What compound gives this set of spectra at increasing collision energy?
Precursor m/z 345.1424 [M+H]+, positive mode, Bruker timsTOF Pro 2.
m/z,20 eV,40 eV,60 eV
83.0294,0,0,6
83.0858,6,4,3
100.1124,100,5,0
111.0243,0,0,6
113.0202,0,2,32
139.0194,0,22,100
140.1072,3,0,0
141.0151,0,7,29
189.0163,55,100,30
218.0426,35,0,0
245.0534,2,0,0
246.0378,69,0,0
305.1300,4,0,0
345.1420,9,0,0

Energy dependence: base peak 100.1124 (C6H14N+) at low CE -> 139.0194 (C7H4FO2+) at high CE.
Fragments: 246.0378 C10H7F3NO3+; 218.0426 C9H7F3NO2+; 189.0163 C8H4F3O2+; 141.0151 C7H3F2O+; 139.0194 C7H4FO2+; 113.0202 C6H3F2+; 100.1124 C6H14N+
Formula: C16H19F3N2O3
Smiles: O=C(CNC(=O)c1ccc(F)cc1OC(F)F)NC1CCCCC1
